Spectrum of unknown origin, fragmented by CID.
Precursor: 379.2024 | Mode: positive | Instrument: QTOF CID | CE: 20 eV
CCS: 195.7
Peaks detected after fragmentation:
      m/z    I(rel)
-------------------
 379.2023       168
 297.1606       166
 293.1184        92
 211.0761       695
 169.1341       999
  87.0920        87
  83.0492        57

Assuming [M+H]+, what neutral mass results? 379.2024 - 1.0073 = 378.1951 Da.
Mass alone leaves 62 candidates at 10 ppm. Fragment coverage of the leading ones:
C16H26N8OS +0.3 ppm, 100%
C23H26N2O3 +2.1 ppm, 100%
C13H24F2N8O3 +3.1 ppm, 100%
C18H27ClN6O +4.3 ppm, 100%
Candidate C23H26N2O3 preferred (+2.1 ppm, RDBE 12); candidates such as C16H26N8OS achieve the same coverage only with more heteroatom kinds.
So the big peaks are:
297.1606 C18H21N2O2+, loss of C5H6O
211.0761 C14H11O2+, loss of C9H16N2O
169.1341 C9H17N2O+, loss of C14H10O2
87.0920 C4H11N2+, loss of C19H16O3
83.0492 C5H7O+, loss of C18H20N2O2
Pretty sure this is 4-benzyl-2-[4-(2-methylcyclopropanecarbonyl)piperazine-1-carbonyl]phenol, C23H26N2O3, SMILES CC1CC1C(=O)N1CCN(C(=O)c2cc(Cc3ccccc3)ccc2O)CC1.
